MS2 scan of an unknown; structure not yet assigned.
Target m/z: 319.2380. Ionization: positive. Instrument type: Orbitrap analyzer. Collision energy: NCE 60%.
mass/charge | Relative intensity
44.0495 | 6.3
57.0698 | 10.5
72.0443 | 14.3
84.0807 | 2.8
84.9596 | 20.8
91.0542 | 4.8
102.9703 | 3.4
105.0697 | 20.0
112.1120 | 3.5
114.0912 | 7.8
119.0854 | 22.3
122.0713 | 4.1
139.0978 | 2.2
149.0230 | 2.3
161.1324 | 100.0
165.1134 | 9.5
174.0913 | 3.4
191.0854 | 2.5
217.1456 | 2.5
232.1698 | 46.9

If [M+H]+ is correct, the neutral compound is 319.2380 - 1.0073 = 318.2307 Da.
Against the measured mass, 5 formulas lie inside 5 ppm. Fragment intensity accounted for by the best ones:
C19H30N2O2 0.0 ppm, 84%
C12H30N8S -2.2 ppm, 9%
C14H31ClN6 +2.7 ppm, 26%
C16H31FN2O3 -3.6 ppm, 16%
C12H27FN8O +4.8 ppm, 33%
Record: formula C19H30N2O2; mass accuracy 0.0 ppm; RDBE 6; chosen by fragment support.
Assign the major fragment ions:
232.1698 C15H22NO+, loss of morpholine (C4H9NO)
161.1324 C12H17+, loss of C7H14N2O2
119.0854 C9H11+, loss of C10H20N2O2
114.0912 C6H12NO+, loss of C13H19NO
105.0697 C8H9+, loss of C11H22N2O2
72.0443 C3H6NO+, loss of C16H25NO
57.0698 C4H9+, loss of C15H22N2O2; butyl cation
Which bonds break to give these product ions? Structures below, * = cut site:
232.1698 *CCNC(=O)C(C)c1ccc(CC(C)C)cc1
161.1324 *C(C)c1ccc(CC(C)C)cc1
114.0912 *CCN1CCOCC1
105.0697 *c1ccc(C(*)C)cc1
Structure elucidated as CC(C)Cc1ccc(C(C)C(=O)NCCN2CCOCC2)cc1; its formula is C19H30N2O2.
